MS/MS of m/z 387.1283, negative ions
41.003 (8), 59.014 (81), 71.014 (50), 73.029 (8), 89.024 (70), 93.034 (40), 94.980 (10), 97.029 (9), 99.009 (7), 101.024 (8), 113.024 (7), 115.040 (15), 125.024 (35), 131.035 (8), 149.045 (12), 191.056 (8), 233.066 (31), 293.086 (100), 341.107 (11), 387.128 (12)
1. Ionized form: [M-H]-
2. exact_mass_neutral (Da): 388.1369
3. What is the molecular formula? C17H24O10
4. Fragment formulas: 293.086 C11H17O9-, 93.034 C6H5O-, 89.024 C3H5O3-, 71.014 C3H3O2-, 59.014 C2H3O2-
5. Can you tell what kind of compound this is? Organooxygen compounds / Carbohydrates and carbohydrate conjugates
6. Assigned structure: OCC1(O)COC(OCC2OC(Oc3ccccc3)C(O)C(O)C2O)C1O
7. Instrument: Orbitrap ID-X, MSn scans merged into one pseudo-MS2
8. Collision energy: merged NCE 15/20/40/60
